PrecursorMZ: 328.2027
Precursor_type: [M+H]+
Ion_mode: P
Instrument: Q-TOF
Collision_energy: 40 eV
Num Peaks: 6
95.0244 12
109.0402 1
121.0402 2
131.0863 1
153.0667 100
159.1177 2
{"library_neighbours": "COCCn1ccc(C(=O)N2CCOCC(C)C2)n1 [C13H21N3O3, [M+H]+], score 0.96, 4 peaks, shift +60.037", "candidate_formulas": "C12H25N9S (+0.2 ppm), C10H27FN7O2P (+1.9 ppm), C19H25N3O2 (+2.3 ppm), C9H26FN9OS (-3.3 ppm), C15H31ClFNO3 (-6.8 ppm); 27 CHNOPSFCl formulas within 10 ppm", "formula": "C19H25N3O2", "smiles": "COCCn1ccc(C(=O)N2CCC(C)(c3ccc(C)cc3)C2)n1", "name": "1-(2-methoxyethyl)-3-[3-methyl-3-(4-methylphenyl)pyrrolidine-1-carbonyl]-1H-pyrazole"}
